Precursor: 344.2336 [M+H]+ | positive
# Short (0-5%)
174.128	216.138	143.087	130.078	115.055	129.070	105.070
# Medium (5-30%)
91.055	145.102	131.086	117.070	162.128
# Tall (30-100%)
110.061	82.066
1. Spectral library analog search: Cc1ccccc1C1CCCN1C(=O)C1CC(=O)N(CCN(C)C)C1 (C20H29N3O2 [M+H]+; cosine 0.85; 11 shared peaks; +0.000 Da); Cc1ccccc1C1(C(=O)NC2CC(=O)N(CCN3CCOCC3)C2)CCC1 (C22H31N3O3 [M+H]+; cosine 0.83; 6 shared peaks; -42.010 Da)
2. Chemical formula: C20H29N3O2
3. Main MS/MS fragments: 174.128 C12H16N+; 162.128 C11H16N+; 145.102 C11H13+; 131.086 C10H11+; 117.070 C9H9+; 110.061 C6H8NO+; 91.055 C7H7+; 82.066 C5H8N+
4. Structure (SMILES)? CN(C)CCN1CC(C(=O)N2CCC(Cc3ccccc3)C2)CC1=O
5. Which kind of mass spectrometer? Bruker timsTOF Pro 2
6. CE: 60 eV
7. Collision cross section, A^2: 186.8
